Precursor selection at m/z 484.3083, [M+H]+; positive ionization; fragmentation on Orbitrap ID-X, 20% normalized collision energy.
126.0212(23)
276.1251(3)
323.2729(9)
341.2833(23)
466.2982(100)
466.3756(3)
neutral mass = 483.3018
candidate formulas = C19H40ClF2N9O (-0.5 ppm), C24H42ClF4N3 (+1.4 ppm), C26H45NO5S (-1.7 ppm); 36 CHNOPSFCl formulas within 5 ppm
formula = C26H45NO5S
neutral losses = H2O (water) to 466.2982
class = Lipids and lipid-like molecules / Steroids and steroid derivatives
np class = Terpenoids > Steroids > Cholane steroids
smiles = CC12CCC3C(CCC4CC(O)CCC43C)C1CCC2C(C)CCC(=O)NCCS(=O)(=O)O
name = Taurolithocholic acid
reported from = Homo sapiens
